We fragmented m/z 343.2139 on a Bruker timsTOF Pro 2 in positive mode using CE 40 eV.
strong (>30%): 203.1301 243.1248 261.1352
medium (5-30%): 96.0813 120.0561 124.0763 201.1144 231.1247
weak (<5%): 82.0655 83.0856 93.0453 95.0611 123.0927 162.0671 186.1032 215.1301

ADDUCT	[M+H]+
FORMULA	C19H26N4O2
GROUPS	amide, pyridine, piperidine
SMILES	O=C(COC1CCCCC1)N1CCC(c2nnc3ccccn23)CC1
